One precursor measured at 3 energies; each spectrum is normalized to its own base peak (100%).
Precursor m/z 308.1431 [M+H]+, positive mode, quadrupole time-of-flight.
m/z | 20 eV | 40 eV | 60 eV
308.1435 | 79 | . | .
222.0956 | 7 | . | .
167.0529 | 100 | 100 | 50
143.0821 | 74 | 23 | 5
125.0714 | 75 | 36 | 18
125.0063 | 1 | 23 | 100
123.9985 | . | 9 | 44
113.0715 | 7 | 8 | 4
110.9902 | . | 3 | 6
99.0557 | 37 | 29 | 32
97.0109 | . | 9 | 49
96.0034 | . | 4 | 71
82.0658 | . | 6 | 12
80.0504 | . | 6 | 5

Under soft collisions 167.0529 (C9H11OS+) leads; under hard collisions 125.0063 (C6H5OS+) leads.
What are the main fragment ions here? 167.0529 C9H11OS+; 125.0714 C6H9N2O+; 125.0063 C6H5OS+; 99.0557 C4H7N2O+; 97.0109 C5H5S+; 96.0034 C5H4S+; 82.0658 C5H8N+. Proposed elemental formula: C15H21N3O2S. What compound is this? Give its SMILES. CC(C)Cc1ccc(C(=O)N2CC(N3CCNC3=O)C2)s1. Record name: 1-{1-[5-(2-methylpropyl)thiophene-2-carbonyl]azetidin-3-yl}imidazolidin-2-one.
